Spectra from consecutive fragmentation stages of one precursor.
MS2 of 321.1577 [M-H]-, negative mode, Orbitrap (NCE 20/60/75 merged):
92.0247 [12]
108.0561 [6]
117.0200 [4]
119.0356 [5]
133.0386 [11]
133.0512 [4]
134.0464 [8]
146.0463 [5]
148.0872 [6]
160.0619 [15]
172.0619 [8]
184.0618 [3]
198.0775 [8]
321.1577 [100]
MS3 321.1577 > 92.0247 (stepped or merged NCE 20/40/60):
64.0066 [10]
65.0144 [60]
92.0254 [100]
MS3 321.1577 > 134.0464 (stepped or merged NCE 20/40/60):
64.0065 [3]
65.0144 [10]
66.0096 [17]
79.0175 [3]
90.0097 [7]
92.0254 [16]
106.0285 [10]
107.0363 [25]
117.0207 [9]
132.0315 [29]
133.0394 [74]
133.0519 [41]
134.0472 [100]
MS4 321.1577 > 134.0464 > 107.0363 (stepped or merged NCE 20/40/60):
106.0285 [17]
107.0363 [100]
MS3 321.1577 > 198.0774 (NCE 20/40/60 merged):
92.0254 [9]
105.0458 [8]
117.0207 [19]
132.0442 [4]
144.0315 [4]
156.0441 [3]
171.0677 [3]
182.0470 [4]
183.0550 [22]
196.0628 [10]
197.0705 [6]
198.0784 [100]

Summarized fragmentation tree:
C16H17N8- -(C12H15N5)-> C4H2N3-
C16H17N8- -(C11H13N3)-> C5H4N5- -(CHN)-> C4H3N4-
C16H17N8- -(C6H9N3)-> C10H8N5-
{"formula": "C16H18N8", "smiles": "Cc1cc(N2CC3CN(c4ncnc5nc[nH]c45)CC3C2)ncn1", "name": "6-[5-(6-methylpyrimidin-4-yl)-octahydropyrrolo[3,4-c]pyrrol-2-yl]-9H-purine"}
